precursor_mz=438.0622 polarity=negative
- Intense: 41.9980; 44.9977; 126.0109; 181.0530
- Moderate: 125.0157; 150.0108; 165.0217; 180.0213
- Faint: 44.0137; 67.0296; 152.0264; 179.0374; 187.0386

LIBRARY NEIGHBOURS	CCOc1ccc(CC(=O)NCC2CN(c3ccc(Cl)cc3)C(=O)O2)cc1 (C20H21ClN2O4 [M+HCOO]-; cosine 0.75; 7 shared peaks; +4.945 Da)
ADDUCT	[M+HCOO]-
FORMULA	C18H17Cl2N3O3
PRECURSOR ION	C19H18Cl2N3O5-
FRAGMENTS	181.0530 C9H10ClN2-; 126.0109 C6H5ClN-; 41.9980 CNO-
DIAGNOSTIC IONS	41.9980 = cyanate
SMILES	O=C(NCc1ccc(Cl)cc1)NCC1CN(c2ccc(Cl)cc2)C(=O)O1
INSTRUMENT	Orbitrap ID-X
COLLISION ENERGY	NCE 60
